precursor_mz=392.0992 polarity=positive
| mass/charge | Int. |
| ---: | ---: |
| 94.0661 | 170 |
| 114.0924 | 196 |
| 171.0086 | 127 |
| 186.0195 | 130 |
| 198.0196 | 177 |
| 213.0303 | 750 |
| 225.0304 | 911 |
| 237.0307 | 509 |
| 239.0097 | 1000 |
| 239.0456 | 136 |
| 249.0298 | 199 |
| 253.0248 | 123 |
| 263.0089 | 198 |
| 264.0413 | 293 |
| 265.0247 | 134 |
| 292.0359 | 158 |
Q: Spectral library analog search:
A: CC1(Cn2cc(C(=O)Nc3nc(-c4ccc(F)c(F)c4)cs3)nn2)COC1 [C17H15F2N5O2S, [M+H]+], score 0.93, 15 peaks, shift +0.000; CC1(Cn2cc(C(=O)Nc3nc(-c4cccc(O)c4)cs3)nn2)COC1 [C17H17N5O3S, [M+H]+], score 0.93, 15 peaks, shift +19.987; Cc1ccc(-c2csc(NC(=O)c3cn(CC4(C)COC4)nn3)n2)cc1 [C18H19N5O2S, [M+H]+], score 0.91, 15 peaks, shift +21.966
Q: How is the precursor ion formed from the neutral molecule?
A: [M+H]+
Q: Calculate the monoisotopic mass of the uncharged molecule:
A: 391.0915
Q: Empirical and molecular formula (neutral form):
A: C17H15F2N5O2S
Q: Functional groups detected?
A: amide; benzene ring; thiazole; aryl fluoride
Q: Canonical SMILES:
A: CC1(Cn2cc(C(=O)Nc3nc(-c4cc(F)ccc4F)cs3)nn2)COC1
Q: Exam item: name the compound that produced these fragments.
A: N-[4-(2,5-difluorophenyl)-1,3-thiazol-2-yl]-1-[(3-methyloxetan-3-yl)methyl]-1H-1,2,3-triazole-4-carboxamide
Q: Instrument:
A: Bruker timsTOF Pro 2
Q: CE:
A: 40 eV
Q: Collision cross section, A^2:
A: 194.6
